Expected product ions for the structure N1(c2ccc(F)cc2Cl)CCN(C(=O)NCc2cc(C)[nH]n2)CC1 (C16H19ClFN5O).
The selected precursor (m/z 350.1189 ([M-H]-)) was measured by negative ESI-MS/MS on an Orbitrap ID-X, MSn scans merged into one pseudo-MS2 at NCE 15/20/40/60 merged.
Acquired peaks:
strong (>30%): 41.998 [CNO-] 136.051 [C6H6N3O-]
medium (5-30%): 350.121
weak (<5%): 213.059
